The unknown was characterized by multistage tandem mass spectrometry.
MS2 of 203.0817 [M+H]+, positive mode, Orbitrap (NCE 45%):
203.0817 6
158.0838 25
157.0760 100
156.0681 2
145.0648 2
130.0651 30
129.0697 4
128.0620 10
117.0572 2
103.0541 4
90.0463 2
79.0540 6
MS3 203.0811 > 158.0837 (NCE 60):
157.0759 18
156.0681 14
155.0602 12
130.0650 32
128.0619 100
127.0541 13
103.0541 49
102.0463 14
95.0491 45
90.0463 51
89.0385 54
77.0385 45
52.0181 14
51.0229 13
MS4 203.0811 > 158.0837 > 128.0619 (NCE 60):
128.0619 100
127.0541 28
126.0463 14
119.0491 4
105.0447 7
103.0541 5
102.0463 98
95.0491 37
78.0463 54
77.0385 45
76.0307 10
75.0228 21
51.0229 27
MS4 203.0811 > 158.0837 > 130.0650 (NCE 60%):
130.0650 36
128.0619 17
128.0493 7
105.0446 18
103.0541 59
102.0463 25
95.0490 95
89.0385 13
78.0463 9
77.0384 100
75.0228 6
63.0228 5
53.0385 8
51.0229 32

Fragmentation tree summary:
C11H11N2O2+ -(CHO2)-> C10H10N2+ -(H2N2)-> C10H8+
C11H11N2O2+ -(CHO2)-> C10H10N2+ -(CH2N)-> C9H8N+
{"formula": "C11H10N2O2", "smiles": "O=C(O)Cc1ccc(-n2cccn2)cc1"}
